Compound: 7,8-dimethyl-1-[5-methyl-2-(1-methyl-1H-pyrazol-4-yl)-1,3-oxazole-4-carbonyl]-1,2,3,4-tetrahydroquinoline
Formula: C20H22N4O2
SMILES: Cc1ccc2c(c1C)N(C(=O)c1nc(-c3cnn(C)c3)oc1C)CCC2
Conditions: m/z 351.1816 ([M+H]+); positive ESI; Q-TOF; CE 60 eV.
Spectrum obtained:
30-100%: m/z 120.056 [C6H6N3+],148.051 [C7H6N3O+]
5-30%: m/z 93.045 [C5H5N2+]
0-5%: m/z 162.067 [C8H8N3O+]
